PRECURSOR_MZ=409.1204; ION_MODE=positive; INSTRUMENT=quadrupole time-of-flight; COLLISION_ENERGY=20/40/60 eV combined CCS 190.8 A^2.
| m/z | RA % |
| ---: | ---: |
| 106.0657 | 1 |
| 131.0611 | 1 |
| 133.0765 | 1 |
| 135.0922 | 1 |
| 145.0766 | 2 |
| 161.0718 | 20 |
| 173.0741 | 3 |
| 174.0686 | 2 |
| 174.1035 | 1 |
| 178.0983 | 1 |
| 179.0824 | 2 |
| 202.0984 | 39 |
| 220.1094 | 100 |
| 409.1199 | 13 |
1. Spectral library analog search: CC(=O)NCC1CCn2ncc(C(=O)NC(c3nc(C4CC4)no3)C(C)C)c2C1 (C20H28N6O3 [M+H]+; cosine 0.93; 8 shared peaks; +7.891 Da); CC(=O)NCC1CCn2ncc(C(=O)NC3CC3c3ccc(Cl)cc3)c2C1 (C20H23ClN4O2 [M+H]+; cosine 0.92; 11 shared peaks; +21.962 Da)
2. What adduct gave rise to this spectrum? [M+H]+
3. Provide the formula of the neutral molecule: C19H22Cl2N4O2
4. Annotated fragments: 202.0984 C11H12N3O+, 161.0718 C9H9N2O+
5. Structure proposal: CC(=O)NCC1CCn2ncc(C(=O)NCCc3ccc(Cl)cc3Cl)c2C1
